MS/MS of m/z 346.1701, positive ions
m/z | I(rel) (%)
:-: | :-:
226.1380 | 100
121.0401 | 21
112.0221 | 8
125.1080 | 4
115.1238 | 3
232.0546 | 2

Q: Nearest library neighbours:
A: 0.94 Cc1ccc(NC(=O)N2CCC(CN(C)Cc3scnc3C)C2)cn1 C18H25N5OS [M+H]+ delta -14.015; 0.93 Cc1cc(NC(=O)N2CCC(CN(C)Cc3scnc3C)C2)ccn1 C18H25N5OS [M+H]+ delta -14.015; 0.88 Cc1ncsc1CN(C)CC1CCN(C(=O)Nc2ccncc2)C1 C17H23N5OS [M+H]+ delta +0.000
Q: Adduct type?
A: [M+H]+
Q: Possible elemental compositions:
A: C11H22F3N5O4 (+1.3 ppm), C17H23N5OS (+1.4 ppm), C12H27NO10 (-1.9 ppm), C10H24FN5O7 (-9.1 ppm), C9H24FN7O4S (+9.8 ppm); 46 CHNOPSFCl formulas within 10 ppm
Q: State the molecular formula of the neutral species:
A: C17H23N5OS
Q: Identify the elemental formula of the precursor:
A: C17H24N5OS+
Q: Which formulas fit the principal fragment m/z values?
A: 226.1380 C11H20N3S+, 125.1080 C7H13N2+, 121.0401 C6H5N2O+, 115.1238 C6H15N2+, 112.0221 C5H6NS+
Q: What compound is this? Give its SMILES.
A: Cc1ncsc1CN(C)CC1CCN(C(=O)Nc2cccnc2)C1
Q: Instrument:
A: Bruker timsTOF Pro 2
Q: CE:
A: 20 eV
Q: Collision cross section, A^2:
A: 179.0
